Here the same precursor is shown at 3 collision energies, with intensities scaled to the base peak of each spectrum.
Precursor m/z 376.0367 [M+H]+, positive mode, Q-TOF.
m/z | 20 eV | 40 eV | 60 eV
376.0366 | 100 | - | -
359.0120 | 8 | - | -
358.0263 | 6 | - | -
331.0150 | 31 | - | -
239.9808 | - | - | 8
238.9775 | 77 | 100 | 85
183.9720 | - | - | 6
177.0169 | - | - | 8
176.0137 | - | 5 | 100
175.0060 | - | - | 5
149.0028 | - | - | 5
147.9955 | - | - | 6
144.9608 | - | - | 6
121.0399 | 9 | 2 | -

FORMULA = C16H11Cl2N5O2
NAME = 6-[1-(3,4-dichlorophenyl)-1H-pyrazole-3-amido]pyridine-2-carboxamide
SMILES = NC(=O)c1cccc(NC(=O)c2ccn(-c3ccc(Cl)c(Cl)c3)n2)n1
